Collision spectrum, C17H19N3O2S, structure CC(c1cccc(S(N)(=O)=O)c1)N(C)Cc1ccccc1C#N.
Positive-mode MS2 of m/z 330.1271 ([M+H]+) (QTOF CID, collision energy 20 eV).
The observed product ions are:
s (30-100%): 147.092 [C9H11N2+] / 184.043 [C8H10NO2S+]
m (5-30%): 116.050 [C8H6N+] / 186.041 / 330.127 [C17H20N3O2S+]
